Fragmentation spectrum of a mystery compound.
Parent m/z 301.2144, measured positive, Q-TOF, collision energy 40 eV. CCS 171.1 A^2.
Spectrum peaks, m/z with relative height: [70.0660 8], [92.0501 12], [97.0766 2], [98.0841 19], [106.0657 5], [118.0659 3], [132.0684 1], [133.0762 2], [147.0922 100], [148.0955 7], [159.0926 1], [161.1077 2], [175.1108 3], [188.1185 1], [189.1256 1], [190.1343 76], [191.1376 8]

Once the [M+H]+ adduct is accounted for, M = 301.2144 - 1.0073 = 300.2071 Da.
The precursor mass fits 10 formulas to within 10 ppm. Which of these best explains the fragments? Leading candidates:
C13H25FN6O -0.9 ppm, 17%
C16H24N6 +2.9 ppm, 91%
C13H28N6S -8.3 ppm, 15%
Formula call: C16H24N6 | +2.9 ppm | RDBE 8
Diagnostic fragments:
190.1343 C11H16N3+, loss of C5H9N3
147.0922 C9H11N2+, loss of C7H14N4
118.0659 C8H8N+, loss of C8H17N5
106.0657 C7H8N+, loss of C9H17N5
98.0841 C5H10N2+, loss of C11H15N4
92.0501 C6H6N+, loss of C10H19N5
70.0660 C4H8N+, loss of C12H17N5
Pieces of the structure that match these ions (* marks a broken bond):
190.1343 *CN1CCN(Cc2ccncc2)CC1
92.0501 *Cc1ccncc1
These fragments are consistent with 1-[(4-ethyl-5-methyl-4H-1,2,4-triazol-3-yl)methyl]-4-[(pyridin-4-yl)methyl]piperazine, C16H24N6 (CCn1c(C)nnc1CN1CCN(Cc2ccncc2)CC1).
